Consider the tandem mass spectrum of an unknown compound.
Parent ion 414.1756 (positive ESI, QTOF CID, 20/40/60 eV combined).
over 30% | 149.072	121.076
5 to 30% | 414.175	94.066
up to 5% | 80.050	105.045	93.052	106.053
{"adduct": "[M+H]+", "neutral_mass": "413.1675", "precursor_ion": "C18H23F3N5O3+", "fragments": "121.076 C7H9N2+, 94.066 C6H8N+, 80.050 C5H6N+", "formula": "C18H22F3N5O3", "rdbe": "9", "groups": "amide, methoxy, piperidine, pyrazole, trifluoromethyl", "smiles": "COC1(c2nc(CC(F)(F)F)no2)CCN(C(=O)c2cnn(C)c2C2CC2)CC1"}
